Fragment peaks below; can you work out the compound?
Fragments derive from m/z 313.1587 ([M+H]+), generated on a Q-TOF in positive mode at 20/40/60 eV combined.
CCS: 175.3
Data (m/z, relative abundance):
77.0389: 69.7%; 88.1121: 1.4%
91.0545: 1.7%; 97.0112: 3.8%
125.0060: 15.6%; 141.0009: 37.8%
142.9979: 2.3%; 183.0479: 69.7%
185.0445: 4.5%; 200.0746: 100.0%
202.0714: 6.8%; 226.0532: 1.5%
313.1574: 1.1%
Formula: C15H24N2O3S
Smiles: CC(C)C(C)NC(=O)NCCCS(=O)(=O)c1ccccc1
